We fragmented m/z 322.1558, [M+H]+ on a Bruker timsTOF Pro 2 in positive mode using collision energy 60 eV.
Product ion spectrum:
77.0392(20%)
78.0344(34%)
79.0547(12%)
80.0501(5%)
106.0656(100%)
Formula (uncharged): C19H19N3O2. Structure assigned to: 3-[4-(3-ethylpyridine-2-carbonyl)morpholin-2-yl]benzonitrile. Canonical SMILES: CCc1cccnc1C(=O)N1CCOC(c2cccc(C#N)c2)C1.
